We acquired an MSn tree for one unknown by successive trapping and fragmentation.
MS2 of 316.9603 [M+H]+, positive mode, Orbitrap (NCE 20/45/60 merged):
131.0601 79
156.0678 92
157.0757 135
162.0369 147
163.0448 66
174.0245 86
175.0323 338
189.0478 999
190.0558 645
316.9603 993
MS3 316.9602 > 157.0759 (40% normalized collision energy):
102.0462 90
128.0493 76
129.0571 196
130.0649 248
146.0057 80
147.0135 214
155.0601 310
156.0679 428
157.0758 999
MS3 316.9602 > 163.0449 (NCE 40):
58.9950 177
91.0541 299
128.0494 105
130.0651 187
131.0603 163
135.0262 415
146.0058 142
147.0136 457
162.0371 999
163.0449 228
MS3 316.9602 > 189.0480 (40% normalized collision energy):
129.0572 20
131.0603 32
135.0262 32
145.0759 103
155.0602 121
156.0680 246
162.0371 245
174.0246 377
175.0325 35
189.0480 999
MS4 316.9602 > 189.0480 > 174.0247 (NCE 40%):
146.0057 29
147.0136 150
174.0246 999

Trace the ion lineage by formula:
C10H10IN2S+ -(HI)-> C10H9N2S+ -(CH3)-> C9H6N2S+
- What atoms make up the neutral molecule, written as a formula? C10H9IN2S
- In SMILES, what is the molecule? Cc1sc(C)c(-c2ccncn2)c1I
- State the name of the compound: 4-(4-iodo-2,5-dimethyl-3-thienyl)pyrimidine
